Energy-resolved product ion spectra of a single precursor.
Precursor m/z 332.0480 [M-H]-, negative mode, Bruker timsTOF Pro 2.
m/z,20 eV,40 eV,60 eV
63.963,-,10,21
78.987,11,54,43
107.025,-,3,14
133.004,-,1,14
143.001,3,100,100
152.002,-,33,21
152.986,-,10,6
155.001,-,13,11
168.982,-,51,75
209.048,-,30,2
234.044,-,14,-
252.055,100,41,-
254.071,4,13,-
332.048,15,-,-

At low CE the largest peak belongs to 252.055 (C11H11ClN3O2-); by high CE, 143.001 (C5H4ClN2O-) is largest.
{"fragments": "254.071 C11H13ClN3O2-; 252.055 C11H11ClN3O2-; 234.044 C11H9ClN3O-; 209.048 C10H10ClN2O-; 168.982 C6H2ClN2O2-; 155.001 C6H4ClN2O-; 152.986 C6H2ClN2O-; 152.002 C6H3ClN3-", "formula": "C12H16ClN3O4S", "smiles": "CS(=O)(=O)N1CCCCC1C(=O)Nc1ncc(Cl)cc1O", "name": "N-(5-chloro-3-hydroxypyridin-2-yl)-1-methanesulfonylpiperidine-2-carboxamide"}
